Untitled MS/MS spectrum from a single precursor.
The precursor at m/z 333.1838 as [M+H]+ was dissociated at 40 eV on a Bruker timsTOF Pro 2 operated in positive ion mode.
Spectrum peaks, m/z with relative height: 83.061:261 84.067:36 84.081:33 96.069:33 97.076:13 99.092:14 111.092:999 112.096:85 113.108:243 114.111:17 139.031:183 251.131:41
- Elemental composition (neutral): C16H21FN6O
- Which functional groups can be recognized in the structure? tertiary amine, urea, pyridine, piperazine, imidazole, aryl fluoride
- Proposed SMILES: CCN1CCN(C(=O)Nc2ccncc2F)CC1c1nccn1C
- Name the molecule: 4-ethyl-N-(3-fluoropyridin-4-yl)-3-(1-methyl-1H-imidazol-2-yl)piperazine-1-carboxamide
